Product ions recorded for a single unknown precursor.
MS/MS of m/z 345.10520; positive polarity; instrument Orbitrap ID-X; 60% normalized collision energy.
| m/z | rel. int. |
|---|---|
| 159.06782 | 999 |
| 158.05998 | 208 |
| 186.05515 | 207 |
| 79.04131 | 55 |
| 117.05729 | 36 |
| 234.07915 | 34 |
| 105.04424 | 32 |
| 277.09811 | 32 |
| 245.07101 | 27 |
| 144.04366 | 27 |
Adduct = [M+H]+
Neutral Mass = 344.0972
Formula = C18H14F2N2O3
Rdbe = 12
Smiles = COc1ccc2nccc(C(=O)Nc3cccc(OC(F)F)c3)c2c1
